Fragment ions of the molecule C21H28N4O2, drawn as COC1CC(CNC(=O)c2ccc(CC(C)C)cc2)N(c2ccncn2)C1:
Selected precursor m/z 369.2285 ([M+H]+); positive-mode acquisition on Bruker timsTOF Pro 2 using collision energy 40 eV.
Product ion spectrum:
major (over 30%) | 161.0972
moderate (5 to 30%) | 160.0877,192.1141
minor (up to 5%) | 91.0551,133.1022,152.0829,369.2296
